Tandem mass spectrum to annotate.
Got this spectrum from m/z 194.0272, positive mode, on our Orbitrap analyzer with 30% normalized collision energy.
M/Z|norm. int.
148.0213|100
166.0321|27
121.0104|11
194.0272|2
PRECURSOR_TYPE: [M+H]+. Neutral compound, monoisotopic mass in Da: 193.0197. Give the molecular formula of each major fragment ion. 166.0321 C8H8NOS+; 148.0213 C8H6NS+. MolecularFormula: C9H7NO2S. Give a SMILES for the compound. O=C(O)Cc1nsc2ccccc12. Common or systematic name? 1,2-Benzisothiazole-3-acetic acid.
